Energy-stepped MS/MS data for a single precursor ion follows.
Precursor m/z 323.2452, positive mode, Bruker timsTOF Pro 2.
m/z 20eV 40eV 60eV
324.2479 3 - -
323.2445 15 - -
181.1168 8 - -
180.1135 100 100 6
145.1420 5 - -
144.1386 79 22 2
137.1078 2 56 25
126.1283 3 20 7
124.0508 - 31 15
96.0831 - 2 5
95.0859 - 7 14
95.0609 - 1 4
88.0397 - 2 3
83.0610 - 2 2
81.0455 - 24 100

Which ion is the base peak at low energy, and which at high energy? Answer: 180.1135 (C9H14N3O+) and 81.0455 (C4H5N2+), respectively.
Question: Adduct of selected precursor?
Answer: [M+H]+
Question: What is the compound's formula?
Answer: C17H30N4O2
Question: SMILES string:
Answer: C(C1CCCCC1O)N(C)C(=O)NCc1nccn1CC(C)C
